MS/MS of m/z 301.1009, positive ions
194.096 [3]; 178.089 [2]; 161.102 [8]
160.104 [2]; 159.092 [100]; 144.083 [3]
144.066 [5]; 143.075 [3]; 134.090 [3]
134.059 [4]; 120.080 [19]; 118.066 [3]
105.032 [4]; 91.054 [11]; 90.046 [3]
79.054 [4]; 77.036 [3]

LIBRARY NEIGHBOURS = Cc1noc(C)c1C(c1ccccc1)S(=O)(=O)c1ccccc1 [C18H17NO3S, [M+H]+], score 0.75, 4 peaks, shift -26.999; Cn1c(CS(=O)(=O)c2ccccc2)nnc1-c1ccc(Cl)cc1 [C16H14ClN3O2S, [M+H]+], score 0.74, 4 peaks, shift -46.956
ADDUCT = [M+H]+
FORMULA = C16H16N2O2S
FRAGMENTS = 159.092 C10H11N2+, 144.066 C9H8N2+, 120.080 C8H10N+, 91.054 C7H7+, 90.046 C7H6+, 79.054 C6H7+
GROUPS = aniline nitrogen; nitrile; sulfonamide; benzene ring
SMILES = Cc1ccc(N(CCC#N)S(=O)(=O)c2ccccc2)cc1
INSTRUMENT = Bruker timsTOF Pro 2
COLLISION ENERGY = 40 eV
CCS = 167.9
